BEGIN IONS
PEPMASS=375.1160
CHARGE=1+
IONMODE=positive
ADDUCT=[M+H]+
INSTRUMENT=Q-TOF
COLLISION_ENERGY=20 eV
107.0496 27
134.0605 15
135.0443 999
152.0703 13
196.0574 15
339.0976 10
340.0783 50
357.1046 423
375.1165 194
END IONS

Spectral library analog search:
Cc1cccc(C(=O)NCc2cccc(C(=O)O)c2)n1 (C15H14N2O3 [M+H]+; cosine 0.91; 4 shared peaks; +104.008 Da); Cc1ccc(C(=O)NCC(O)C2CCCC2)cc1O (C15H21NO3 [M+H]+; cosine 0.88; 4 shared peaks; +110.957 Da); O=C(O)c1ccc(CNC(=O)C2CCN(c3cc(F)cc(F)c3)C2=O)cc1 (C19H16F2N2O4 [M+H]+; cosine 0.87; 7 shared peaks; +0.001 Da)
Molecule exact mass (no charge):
374.1078
Composition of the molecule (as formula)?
C19H16F2N2O4
What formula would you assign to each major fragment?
357.1046 C19H15F2N2O3+; 340.0783 C19H12F2NO3+; 135.0443 C8H7O2+
Propose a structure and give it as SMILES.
O=C(O)c1ccc(CNC(=O)C2CCN(c3ccc(F)c(F)c3)C2=O)cc1
